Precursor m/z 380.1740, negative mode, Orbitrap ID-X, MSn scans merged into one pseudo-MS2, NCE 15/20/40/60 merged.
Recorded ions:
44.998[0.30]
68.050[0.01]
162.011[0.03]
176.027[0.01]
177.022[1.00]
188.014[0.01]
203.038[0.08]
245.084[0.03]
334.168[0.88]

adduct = [M+HCOO]-
precursor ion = C19H27ClN3O3-
fragments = 334.168 C18H25ClN3O-, 203.038 C11H8ClN2-, 177.022 C9H6ClN2-
formula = C18H26ClN3O
smiles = n1ccc(NC(C)CCCN(CC)CCO)c2ccc(Cl)cc12
name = Hydroxychloroquine
